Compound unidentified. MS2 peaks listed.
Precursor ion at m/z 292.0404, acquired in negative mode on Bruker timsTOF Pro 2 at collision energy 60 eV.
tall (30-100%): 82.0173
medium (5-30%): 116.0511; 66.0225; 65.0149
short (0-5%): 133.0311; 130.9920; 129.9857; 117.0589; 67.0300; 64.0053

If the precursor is [M-H]-, then M = 292.0404 + 1.0073 = 293.0477 Da.
55 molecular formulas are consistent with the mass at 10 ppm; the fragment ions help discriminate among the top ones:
C11H9FN5O2P -0.4 ppm, 100%
C9H12FN3O5S -1.7 ppm, 100%
C12H11N3O4S +2.2 ppm, 100%
C8H10F2N5O3P -4.3 ppm, 100%
C9H9F2N3O6 +5.9 ppm, 100%
Fragment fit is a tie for C12H11N3O4S and C9H9F2N3O6. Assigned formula C12H11N3O4S (+2.2 ppm, RDBE 9).
Reading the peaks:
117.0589 C8H7N-, loss of C4H3N2O4S
116.0511 C8H6N-, loss of C4H4N2O4S
67.0300 C3H3N2-, loss of C9H7NO4S
66.0225 C3H2N2-, loss of C9H8NO4S
65.0149 C3HN2-, loss of C9H9NO4S
Everything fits O=C(O)c1ccc2c(c1)CCN2S(=O)(=O)c1cnc[nH]1, a C12H11N3O4S molecule.
